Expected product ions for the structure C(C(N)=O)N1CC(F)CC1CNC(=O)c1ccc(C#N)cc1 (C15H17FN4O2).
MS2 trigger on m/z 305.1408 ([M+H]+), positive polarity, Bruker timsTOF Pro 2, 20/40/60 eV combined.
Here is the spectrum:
94.0662 : 20
102.0348 : 21 C4H5FNO+
114.0724 : 20 C6H9FN+
130.0307 : 42
139.0877 : 3
159.0940 : 6 C7H12FN2O+
231.0938 : 3 C13H12FN2O+
240.1143 : 3
260.1201 : 100 C14H15FN3O+
305.1414 : 36 C15H18FN4O2+
